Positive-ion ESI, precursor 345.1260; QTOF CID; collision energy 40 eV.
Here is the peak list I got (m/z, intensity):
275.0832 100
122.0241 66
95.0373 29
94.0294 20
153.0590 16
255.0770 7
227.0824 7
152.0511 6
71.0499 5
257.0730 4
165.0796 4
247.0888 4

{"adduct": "[M+H-H2O]+", "neutral_mass": "362.1300", "candidate_formulas": "C18H22N2O4S (-2.0 ppm), C21H24ClFS (+6.0 ppm), C13H20ClFN6O3 (+6.5 ppm), C15H29ClF2OS2 (-6.5 ppm), C16H27O5PS (-6.6 ppm); 104 CHNOPSFCl formulas within 10 ppm", "formula": "C18H22N2O4S", "fragments": "275.0832 C14H15N2O2S+; 257.0730 C14H13N2OS+; 247.0888 C13H15N2OS+; 95.0373 C5H5NO+; 94.0294 C5H4NO+", "smiles": "COc1cc2c(cc1OC)C(CC(=O)O)N(Cc1csc(C)n1)CC2"}
